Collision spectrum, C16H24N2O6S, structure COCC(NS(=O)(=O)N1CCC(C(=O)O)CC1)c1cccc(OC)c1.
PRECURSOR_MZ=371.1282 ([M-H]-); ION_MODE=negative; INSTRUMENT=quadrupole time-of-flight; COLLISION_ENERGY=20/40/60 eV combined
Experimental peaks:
s, 30-100%: 371.1286 [C16H23N2O6S-] / 128.0720 [C6H10NO2-]
m, 5-30%: 291.1720 / 259.1452
